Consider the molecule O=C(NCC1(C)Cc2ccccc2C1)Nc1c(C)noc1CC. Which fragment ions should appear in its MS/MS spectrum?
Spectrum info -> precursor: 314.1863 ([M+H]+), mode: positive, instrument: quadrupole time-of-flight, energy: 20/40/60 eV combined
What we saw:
- abundant (>30%): 86.0612
- less abundant (5-30%): 314.1867, 145.1022, 143.0864, 130.0783, 128.0633, 127.0875, 117.0706, 115.0551, 110.0609, 105.0708, 91.0551
Collision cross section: 174.0
